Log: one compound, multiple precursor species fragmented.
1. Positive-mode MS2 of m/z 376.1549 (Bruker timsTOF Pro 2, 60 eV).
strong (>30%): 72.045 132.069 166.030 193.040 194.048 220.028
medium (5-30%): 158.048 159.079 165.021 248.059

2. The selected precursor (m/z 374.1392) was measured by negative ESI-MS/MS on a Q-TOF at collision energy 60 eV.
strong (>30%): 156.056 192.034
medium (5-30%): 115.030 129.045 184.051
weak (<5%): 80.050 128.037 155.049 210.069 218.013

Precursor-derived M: 375.1476 from 376.1549 as [M+H]+, 375.1465 from 374.1392 as [M-H]-.
formula	C18H22ClN5O2
fragments	from the [M-H]- precursor, 192.034 C9H7ClN3-, 184.051 C10H6N3O-, 156.056 C9H6N3-, 129.045 C8H5N2-, 115.030 C7H3N2-
smiles	O=C(N(C)C)N1CCC(C(=O)Nc2ccc(-n3ccnc3)c(Cl)c2)CC1
name	N4-[3-chloro-4-(1H-imidazol-1-yl)phenyl]-N1,N1-dimethylpiperidine-1,4-dicarboxamide
